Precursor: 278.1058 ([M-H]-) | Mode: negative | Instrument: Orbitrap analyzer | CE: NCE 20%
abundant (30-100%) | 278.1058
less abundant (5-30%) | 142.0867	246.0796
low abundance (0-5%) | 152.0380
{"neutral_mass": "279.1140", "candidate_formulas": "C12H22FNOS2 (+1.4 ppm), C11H21NO5S (-3.5 ppm), C7H17F4N5S (-3.6 ppm), C15H13N5O (+3.8 ppm); 12 CHNOPSFCl formulas within 5 ppm", "formula": "C11H21NO5S", "fragments": "246.0796 C10H16NO4S-; 142.0867 C7H12NO2-", "neutral_losses": "CH4O (methanol) to 246.0796", "groups": "carboxylic acid; methoxy; sulfonamide", "smiles": "O=S(=O)(NC1CCC(C(=O)O)CC1)C(C)COC"}
